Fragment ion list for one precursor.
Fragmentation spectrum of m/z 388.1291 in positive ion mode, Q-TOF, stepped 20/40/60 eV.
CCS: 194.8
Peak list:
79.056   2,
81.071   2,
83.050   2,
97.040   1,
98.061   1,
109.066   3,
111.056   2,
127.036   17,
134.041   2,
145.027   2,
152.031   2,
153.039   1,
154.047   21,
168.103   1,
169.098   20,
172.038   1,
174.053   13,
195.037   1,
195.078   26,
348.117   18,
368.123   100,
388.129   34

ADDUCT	[M+H]+
FORMULA	C17H17F4N3O3
GROUPS	urea, benzene ring, aryl fluoride
SMILES	C1COCCC1c1cc(NC(=O)NCC(F)(F)c2cc(F)cc(F)c2)no1
